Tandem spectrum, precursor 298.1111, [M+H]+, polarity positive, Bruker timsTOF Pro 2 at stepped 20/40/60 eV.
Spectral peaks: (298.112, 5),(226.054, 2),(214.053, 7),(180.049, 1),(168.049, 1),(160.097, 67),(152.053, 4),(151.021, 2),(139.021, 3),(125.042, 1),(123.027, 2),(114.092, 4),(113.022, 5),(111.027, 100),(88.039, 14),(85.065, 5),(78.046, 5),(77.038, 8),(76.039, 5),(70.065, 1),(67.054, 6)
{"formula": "C14H19NO4S", "smiles": "s1c(C)ccc1CC(=O)N(CC(=O)O)C1CCOCC1"}
